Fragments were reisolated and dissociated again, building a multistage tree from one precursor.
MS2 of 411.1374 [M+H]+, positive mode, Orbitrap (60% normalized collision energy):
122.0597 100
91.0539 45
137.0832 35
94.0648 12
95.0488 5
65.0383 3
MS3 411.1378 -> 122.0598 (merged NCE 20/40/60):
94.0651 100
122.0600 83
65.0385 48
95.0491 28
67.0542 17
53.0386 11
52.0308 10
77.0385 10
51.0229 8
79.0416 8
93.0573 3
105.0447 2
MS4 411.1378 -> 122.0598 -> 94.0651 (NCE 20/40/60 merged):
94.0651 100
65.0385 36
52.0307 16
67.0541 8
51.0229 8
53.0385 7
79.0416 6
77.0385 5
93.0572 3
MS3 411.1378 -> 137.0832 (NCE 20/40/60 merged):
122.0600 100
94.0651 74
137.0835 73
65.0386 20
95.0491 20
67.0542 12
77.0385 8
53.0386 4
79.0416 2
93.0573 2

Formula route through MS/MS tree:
C22H23N2O4S+ -(C15H15NO3S)-> C7H8NO+ -(CO)-> C6H8N+
C22H23N2O4S+ -(C14H12NO3S)-> C8H11NO+
Question: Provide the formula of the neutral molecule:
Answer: C22H22N2O4S
Question: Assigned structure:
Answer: COc1ccccc1N(C)S(=O)(=O)c1ccc(C(=O)NCc2ccccc2)cc1
